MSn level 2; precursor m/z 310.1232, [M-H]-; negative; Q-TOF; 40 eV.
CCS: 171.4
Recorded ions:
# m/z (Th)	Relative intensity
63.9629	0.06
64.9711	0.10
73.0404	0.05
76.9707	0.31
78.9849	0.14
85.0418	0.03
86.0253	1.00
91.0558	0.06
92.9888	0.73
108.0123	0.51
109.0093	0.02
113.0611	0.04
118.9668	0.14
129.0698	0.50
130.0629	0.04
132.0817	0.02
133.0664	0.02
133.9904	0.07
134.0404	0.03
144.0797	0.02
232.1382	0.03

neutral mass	311.1304
fragments	129.0698 C10H9-; 108.0123 C2H6NO2S-; 92.9888 CH3NO2S-
formula	C14H21N3O3S
rdbe	6
smiles	CNS(=O)(=O)CC(=O)N1CC(CN)C(c2ccccc2)C1
name	2-[(3R,4R)-3-(aminomethyl)-4-phenylpyrrolidin-1-yl]-N-methyl-2-oxoethane-1-sulfonamide
